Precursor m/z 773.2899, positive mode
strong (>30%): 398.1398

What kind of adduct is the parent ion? [2M+Na]+
What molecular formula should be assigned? C18H19F2N5O2
MS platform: Bruker timsTOF Pro 2
Collision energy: 20/40/60 eV combined
Collision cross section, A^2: 250.9
